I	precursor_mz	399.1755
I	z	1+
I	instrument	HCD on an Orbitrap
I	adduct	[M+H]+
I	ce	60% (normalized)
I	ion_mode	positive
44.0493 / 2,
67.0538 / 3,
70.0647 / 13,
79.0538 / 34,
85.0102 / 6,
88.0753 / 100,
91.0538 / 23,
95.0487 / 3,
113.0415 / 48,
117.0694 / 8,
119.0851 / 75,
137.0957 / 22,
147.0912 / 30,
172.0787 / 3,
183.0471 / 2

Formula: C19H30N2O3S2
Smiles: Cc1cc(C)c(S(=O)(=O)NCC2(N3CCOCC3)CCSCC2)cc1C
